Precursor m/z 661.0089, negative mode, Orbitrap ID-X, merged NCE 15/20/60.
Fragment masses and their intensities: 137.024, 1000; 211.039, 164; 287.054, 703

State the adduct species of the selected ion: [M-H]-
What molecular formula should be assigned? C27H22N2O10S4
Annotated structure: COc1ccc(C(=O)OC2C=COC=C3C2N2C(=O)C4SSSSC2(C(=O)N4C)C3O)cc1Oc1cc(C=O)ccc1O
What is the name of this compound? Secoemestrin C
Where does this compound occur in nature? Aspergillus foveolatus
